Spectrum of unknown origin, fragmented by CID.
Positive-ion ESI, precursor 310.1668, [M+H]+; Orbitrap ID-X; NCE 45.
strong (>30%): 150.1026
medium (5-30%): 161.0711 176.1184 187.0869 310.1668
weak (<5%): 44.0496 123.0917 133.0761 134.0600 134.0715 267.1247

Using [M+H]+, the arithmetic 310.1668 - 1.0073 gives 309.1595 Da for M.
11 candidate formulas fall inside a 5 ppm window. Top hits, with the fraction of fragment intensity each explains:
C9H21ClFN9 +0.9 ppm, 34%
C17H19N5O +1.8 ppm, 100%
C14H20FN5O2 -1.9 ppm, 100%
C15H24N3O2P -3.5 ppm, 100%
C16H24ClN3O -4.1 ppm, 93%
Coverage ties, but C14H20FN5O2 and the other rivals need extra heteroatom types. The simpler C17H19N5O is right (+1.8 ppm; RDBE 11).
Top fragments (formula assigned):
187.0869 C11H11N2O+, loss of C6H9N3
176.1184 C10H14N3+, loss of C7H6N2O
161.0711 C9H9N2O+, loss of C8H11N3
150.1026 C8H12N3+, loss of C9H8N2O
Substructure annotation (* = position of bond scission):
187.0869 *CCN(CC*)c1nc2ccccc2o1
176.1184 *CCN(CC*)c1ncnc(C)c1C
It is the C17H19N5O compound drawn as Cc1ncnc(N2CCN(c3nc4ccccc4o3)CC2)c1C.
